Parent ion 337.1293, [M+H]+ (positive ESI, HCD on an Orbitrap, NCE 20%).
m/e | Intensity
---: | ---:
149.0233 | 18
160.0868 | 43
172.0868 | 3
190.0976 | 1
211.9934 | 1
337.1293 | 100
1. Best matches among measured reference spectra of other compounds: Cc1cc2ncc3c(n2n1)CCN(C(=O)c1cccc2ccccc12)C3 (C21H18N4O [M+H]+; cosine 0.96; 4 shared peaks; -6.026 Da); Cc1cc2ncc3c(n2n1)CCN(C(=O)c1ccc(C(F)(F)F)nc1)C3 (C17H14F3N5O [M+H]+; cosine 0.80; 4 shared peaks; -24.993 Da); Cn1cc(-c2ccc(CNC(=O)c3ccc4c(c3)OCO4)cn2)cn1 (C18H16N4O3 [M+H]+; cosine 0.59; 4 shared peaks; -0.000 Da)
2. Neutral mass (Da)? 336.1222
3. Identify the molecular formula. C18H16N4O3
4. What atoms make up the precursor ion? C18H17N4O3+
5. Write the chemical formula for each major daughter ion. 160.0868 C9H10N3+; 149.0233 C8H5O3+
6. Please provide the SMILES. C1Cc2c(cnc3cc(C)nn23)CN1C(=O)c1ccc2c(c1)OCO2
